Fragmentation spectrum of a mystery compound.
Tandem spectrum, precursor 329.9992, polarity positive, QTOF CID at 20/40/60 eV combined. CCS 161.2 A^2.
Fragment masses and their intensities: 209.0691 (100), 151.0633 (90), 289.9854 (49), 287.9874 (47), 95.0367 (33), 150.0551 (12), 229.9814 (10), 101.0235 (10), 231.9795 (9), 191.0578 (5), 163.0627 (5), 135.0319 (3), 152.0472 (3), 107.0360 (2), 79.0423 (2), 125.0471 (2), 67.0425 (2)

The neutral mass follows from [M+H]+ as 329.9992 - 1.0073 = 328.9919 Da.
Elemental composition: C12H12BrNO5, +6.2 ppm, RDBE 7.
The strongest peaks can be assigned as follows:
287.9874 C10H11BrNO4+, loss of ketene (C2H2O)
229.9814 C8H9BrNO2+, loss of C4H4O3
209.0691 C10H11NO4+, loss of C2H2BrO
151.0633 C8H9NO2+, loss of C4H4BrO3
150.0551 C8H8NO2+, loss of C4H5BrO3
The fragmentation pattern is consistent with CC(=O)OCC(=O)Nc1cc2c(cc1Br)OCCO2, formula C12H12BrNO5.
